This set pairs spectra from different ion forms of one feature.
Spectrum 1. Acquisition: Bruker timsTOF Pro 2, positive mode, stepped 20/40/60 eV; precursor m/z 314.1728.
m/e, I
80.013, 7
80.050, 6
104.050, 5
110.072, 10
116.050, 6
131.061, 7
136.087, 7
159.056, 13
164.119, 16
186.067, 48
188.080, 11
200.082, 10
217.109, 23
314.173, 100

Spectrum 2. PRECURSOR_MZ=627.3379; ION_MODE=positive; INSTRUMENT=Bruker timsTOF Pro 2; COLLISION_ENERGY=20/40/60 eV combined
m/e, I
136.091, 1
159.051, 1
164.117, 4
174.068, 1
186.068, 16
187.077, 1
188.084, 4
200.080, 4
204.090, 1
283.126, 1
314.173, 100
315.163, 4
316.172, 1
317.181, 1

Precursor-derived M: 313.1655 from 314.1728 as [M+H]+, 313.1653 from 627.3379 as [2M+H]+.
formula: C15H19N7O
fragments: from the [M+H]+ precursor, 217.109 C11H13N4O+; 200.082 C11H10N3O+; 186.067 C10H8N3O+; 164.119 C9H14N3+; 110.072 C5H8N3+
smiles: Cc1noc2ncnc(N3CCC(Cc4nncn4C)CC3)c12
name: 4-[(4-methyl-4H-1,2,4-triazol-3-yl)methyl]-1-{3-methyl-[1,2]oxazolo[5,4-d]pyrimidin-4-yl}piperidine
